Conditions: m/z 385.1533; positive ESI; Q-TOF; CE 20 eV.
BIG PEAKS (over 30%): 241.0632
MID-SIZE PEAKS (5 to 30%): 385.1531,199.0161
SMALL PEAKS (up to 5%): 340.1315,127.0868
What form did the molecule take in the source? [M+H]+. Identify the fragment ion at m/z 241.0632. C12H14ClO3+. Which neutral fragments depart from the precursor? CH3NO (formamide (or NH3 + CO)) to 340.1315. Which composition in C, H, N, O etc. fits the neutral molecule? C18H25ClN2O5. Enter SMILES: CCCOc1c(Cl)cc(C(=O)N2CCCC(O)(C(N)=O)C2)cc1OCC.
